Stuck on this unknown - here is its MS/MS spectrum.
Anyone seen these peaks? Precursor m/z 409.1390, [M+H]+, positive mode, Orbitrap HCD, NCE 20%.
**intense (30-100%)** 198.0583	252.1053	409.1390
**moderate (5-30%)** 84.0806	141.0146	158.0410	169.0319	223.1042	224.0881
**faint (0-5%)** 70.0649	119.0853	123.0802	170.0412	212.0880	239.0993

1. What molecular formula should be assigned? C20H22F2N2O3S
2. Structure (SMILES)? Cc1ccc(C)c(S(=O)(=O)N2CCCC2CNC(=O)c2c(F)cccc2F)c1
